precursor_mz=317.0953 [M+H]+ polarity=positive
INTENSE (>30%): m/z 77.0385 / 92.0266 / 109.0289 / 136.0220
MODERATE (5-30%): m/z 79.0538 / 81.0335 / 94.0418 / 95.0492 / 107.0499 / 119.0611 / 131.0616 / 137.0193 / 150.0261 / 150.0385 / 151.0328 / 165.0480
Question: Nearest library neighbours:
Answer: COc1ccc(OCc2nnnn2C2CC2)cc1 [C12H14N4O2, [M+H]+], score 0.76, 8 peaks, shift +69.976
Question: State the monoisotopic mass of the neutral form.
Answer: 316.0882
Question: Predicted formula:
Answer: C16H16N2O3S
Question: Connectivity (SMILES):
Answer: COc1ccc(OCC(=O)Nc2sc(C)c(C)c2C#N)cc1
Question: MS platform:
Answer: Bruker timsTOF Pro 2
Question: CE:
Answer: 60 eV
Question: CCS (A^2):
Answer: 177.6
